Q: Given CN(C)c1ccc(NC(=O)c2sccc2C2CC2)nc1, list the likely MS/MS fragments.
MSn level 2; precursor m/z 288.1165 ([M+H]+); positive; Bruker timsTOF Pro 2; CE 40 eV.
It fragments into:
[(123.027) 100, (121.077) 24, (136.088) 13, (151.022) 13, (254.076) 12, (79.055) 10, (164.083) 9, (270.107) 9]
Ion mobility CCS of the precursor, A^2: 166.4
